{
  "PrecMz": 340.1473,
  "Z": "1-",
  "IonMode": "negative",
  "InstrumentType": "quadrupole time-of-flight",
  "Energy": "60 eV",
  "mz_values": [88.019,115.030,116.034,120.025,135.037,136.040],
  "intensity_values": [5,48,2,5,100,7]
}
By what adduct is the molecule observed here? [M-H]-. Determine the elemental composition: C19H20FN3O2. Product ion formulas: 135.037 C7H4FN2-, 120.025 C7H3FN-, 115.030 C7H3N2-, 88.019 C6H2N-. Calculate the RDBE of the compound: 11. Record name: 2-(benzyloxy)-N-{2-[(2-cyano-3-fluorophenyl)amino]ethyl}propanamide. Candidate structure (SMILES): CC(OCc1ccccc1)C(=O)NCCNc1cccc(F)c1C#N.
